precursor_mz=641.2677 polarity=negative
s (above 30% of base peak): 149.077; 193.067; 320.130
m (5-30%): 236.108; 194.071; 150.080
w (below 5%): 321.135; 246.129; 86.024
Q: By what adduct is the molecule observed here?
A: [2M-H]-
Q: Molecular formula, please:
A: C17H20FNO4
Q: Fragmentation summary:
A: 320.130 C17H19FNO4-, 236.108 C16H14NO-, 193.067 C11H10FO2-, 149.077 C10H10F-, 86.024 C3H4NO2-
Q: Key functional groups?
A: carboxylic acid, amide, benzene ring, morpholine, aryl fluoride
Q: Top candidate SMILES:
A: c1(F)ccc(C2(C(=O)N3CCOC(CC(=O)O)C3)CCC2)cc1
Q: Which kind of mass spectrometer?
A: Bruker timsTOF Pro 2
Q: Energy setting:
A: 60 eV
Q: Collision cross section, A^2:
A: 243.9
